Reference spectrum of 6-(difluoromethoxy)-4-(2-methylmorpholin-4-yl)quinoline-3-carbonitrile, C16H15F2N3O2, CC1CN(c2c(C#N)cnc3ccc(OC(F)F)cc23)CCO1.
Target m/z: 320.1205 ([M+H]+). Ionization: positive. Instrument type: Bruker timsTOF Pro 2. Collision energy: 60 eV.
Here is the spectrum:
142.053 [26]
167.061 [40]
168.068 [41]
184.064 [45]
185.071 [100]
194.072 [67]
195.079 [48]
212.082 [59]
